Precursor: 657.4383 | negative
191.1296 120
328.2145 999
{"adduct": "[2M-H]-", "neutral_mass": "329.2216", "formula": "C18H27N5O", "groups": "urea; piperidine", "smiles": "O=C(NCC1CC=CCC1)N1CCCC(c2n[nH]c(C3CC3)n2)C1", "instrument": "Bruker timsTOF Pro 2", "collision_energy": "20 eV", "ccs": "258.1"}
